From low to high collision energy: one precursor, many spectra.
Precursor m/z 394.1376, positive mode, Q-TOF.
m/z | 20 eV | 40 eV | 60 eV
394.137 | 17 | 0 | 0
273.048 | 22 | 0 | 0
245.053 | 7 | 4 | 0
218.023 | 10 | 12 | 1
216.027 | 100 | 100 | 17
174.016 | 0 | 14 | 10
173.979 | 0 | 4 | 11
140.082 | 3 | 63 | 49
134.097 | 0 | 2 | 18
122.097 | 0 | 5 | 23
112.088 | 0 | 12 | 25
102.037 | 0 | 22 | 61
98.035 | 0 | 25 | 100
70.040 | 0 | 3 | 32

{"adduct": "[M+H]+", "formula": "C17H23N5O2S2", "smiles": "C(=O)(CNC(=O)CSc1nnc(NC(C)C)s1)Nc1c(C)cccc1C"}
